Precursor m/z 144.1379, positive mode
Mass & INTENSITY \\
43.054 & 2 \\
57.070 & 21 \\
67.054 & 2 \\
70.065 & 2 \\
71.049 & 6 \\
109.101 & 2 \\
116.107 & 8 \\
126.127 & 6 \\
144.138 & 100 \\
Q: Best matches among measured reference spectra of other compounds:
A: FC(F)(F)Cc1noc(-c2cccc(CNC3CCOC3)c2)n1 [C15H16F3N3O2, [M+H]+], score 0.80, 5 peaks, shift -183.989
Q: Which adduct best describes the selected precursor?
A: [M+H]+
Q: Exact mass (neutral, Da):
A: 143.1310
Q: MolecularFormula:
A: C8H17NO
Q: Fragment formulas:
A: 116.107 C6H14NO+, 71.049 C4H7O+, 57.070 C4H9+
Q: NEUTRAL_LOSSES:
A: C2H4 (ethylene) to 116.107
Q: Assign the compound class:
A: Carboximidic acids
Q: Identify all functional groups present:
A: amide
Q: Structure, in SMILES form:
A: C(C)CC(CCC)C(N)=O
Q: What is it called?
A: Valpromide
Q: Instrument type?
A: Orbitrap ID-X
Q: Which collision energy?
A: NCE 20%
